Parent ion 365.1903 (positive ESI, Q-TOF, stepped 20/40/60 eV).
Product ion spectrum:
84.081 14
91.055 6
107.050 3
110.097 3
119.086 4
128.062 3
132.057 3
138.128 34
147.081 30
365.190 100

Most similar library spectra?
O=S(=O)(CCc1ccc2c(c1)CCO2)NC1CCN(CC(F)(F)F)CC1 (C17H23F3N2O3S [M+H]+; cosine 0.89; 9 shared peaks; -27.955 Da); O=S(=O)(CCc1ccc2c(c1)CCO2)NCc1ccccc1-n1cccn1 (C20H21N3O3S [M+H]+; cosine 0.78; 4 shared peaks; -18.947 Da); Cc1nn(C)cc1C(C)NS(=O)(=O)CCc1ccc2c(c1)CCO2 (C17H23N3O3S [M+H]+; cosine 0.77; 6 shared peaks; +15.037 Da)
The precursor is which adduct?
[M+H]+
MONOISOTOPIC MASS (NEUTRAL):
364.1821
Based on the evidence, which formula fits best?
C19H28N2O3S
From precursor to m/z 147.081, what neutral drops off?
C9H18N2O2S
Best-matching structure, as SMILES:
O=S(=O)(CCc1ccc2c(c1)CCO2)NC1CCN(CC2CC2)CC1
